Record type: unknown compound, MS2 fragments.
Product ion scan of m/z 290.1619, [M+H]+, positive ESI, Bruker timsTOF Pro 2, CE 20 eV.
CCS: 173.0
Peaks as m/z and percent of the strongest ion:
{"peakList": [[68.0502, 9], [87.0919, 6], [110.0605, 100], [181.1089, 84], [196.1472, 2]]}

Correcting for [M+H]+, the parent compound comes out at 290.1619 - 1.0073 = 289.1546 Da.
Elemental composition C14H19N5O2 (+2.6 ppm, RDBE 8), picked from 13 formulas within 10 ppm.
Fragment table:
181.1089 C8H13N4O+, loss of C6H7NO
110.0605 C6H8NO+, loss of C8H12N4O
87.0919 C4H11N2+, loss of C10H9N3O2
68.0502 C4H6N+, loss of C10H14N4O2
Verdict: 1-[(3,5-dimethyl-1,2-oxazol-4-yl)methyl]-4-(1H-pyrazole-4-carbonyl)piperazine, formula C14H19N5O2, SMILES Cc1noc(C)c1CN1CCN(C(=O)c2cn[nH]c2)CC1.
